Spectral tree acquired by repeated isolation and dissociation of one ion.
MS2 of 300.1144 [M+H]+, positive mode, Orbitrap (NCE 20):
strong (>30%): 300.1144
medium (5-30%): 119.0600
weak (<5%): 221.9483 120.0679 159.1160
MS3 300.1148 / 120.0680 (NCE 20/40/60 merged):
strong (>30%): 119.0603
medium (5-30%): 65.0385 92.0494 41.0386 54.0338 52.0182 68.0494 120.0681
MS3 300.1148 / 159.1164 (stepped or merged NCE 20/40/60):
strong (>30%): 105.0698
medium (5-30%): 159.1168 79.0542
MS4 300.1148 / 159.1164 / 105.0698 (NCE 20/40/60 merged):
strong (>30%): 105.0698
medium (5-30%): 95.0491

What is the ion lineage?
C16H15FN3O2+, minus C9H7FNO2 gives C7H8N2+
Formula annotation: C16H14FN3O2
Assigned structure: O=C(c1ccnc(C2CC2)n1)N1CCOc2cccc(F)c21
